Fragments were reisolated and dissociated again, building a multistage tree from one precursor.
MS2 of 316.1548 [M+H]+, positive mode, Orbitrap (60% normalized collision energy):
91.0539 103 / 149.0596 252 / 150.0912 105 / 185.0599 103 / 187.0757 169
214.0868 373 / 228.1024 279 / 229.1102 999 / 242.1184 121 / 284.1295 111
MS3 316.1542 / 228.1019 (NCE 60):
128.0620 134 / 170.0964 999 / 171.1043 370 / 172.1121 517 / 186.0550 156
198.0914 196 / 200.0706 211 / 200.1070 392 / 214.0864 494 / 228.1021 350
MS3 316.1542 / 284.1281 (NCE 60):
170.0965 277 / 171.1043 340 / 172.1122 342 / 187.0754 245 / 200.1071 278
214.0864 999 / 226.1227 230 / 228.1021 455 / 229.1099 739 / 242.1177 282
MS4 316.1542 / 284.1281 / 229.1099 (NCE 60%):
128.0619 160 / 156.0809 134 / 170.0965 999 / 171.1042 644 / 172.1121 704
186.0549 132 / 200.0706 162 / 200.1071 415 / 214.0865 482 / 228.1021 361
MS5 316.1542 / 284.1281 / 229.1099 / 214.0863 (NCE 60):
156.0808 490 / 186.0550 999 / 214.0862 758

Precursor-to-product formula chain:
C18H22NO4+, minus C4H8O2 gives C14H14NO2+
C18H22NO4+, minus CH4O gives C17H18NO3+, minus C3H3O gives C14H15NO2+, minus CH3 gives C13H12NO2+
FORMULA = C18H21NO4
CLASS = Alkaloids and derivatives / Cephalotaxus alkaloids
NP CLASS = Alkaloids / Tyrosine alkaloids
NAME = Cephalotaxine
SMILES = COC1=CC23CCCN2CCc2cc4c(cc2C3C1O)OCO4
